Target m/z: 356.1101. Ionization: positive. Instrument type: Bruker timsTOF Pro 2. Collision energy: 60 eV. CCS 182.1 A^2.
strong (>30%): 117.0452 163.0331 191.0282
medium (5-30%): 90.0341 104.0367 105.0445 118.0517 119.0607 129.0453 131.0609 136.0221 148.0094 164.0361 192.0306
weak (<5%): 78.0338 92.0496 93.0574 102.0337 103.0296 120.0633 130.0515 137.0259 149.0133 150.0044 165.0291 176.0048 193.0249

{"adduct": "[M+H]+", "formula": "C15H21N3O3S2", "name": "N-[2-(2-methylpropane-2-sulfonyl)ethyl]-3-(methylsulfanyl)imidazo[1,5-a]pyridine-1-carboxamide", "smiles": "CSc1nc(C(=O)NCCS(=O)(=O)C(C)(C)C)c2ccccn12"}
